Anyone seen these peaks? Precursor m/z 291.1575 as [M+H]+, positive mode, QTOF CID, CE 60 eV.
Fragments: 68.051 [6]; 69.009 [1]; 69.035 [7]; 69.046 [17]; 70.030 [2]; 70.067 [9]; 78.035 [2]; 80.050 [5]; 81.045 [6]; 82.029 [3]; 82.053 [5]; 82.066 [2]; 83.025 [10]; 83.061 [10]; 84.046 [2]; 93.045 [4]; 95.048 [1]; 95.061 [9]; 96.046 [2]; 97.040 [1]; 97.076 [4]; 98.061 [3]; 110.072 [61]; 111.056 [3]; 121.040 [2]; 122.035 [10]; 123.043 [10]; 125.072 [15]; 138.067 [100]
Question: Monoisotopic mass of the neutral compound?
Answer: 290.1491
Question: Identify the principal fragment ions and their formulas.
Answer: 138.067 C6H8N3O+, 110.072 C5H8N3+, 69.046 C3H5N2+
Question: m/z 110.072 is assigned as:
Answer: C5H8N3+
Question: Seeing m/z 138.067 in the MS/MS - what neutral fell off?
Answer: C7H11N3O
Question: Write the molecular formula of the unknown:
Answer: C13H18N6O2
Question: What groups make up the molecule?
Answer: urea; pyrrolidine; pyrazole
Question: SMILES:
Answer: Cc1noc(C2CCN(C(=O)Nc3cc(C)n(C)n3)C2)n1
